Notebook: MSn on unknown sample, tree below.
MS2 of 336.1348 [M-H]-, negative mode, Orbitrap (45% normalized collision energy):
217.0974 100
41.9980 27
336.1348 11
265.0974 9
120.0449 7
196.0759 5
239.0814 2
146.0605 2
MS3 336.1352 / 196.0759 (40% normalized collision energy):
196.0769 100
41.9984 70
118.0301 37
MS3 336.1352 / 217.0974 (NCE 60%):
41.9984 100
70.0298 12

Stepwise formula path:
C19H18N3O3-, minus C6H8N2O2 gives C13H10NO-
C19H18N3O3-, minus C7H5NO gives C12H13N2O2-
- Identify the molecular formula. C19H19N3O3
- Please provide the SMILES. O=C1CCN(C(=O)c2ccc(C(=O)Nc3ccccc3)cc2)CCN1
